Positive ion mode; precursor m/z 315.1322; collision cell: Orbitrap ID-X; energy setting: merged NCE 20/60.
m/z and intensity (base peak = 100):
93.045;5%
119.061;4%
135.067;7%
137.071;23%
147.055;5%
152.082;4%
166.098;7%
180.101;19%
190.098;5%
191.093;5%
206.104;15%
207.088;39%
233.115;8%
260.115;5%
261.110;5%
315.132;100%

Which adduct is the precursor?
[M+H]+
Monoisotopic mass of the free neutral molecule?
314.1240
Formula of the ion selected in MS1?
C13H15N8O2+
Annotate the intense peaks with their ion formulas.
206.104 C9H12N5O+, 166.098 C8H12N3O+, 152.082 C7H10N3O+, 147.055 C8H7N2O+, 135.067 C6H7N4+, 119.061 C7H7N2+
Label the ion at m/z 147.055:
C8H7N2O+
Which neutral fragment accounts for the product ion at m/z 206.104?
C4H3N3O
From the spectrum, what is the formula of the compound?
C13H14N8O2
What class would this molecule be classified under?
Organonitrogen compounds / Amines
Predicted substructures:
aniline nitrogen, morpholine, pyrazole, pyrimidine
Top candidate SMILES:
O=c1c(-n2ccnn2)c[nH]n1-c1cc(N2CCOCC2)ncn1
Record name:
Molidustat
